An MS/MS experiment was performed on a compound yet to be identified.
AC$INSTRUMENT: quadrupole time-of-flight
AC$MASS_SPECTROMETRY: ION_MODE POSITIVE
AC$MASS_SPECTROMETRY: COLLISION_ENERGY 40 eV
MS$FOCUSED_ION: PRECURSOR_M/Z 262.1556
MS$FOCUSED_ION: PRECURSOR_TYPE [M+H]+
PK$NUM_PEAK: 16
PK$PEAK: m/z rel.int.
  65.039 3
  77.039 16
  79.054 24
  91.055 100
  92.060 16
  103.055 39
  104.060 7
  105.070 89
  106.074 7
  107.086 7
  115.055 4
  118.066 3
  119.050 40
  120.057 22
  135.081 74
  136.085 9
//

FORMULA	C14H19N3O2
SMILES	CC(C)c1nnc(NCc2ccc(COC)cc2)o1
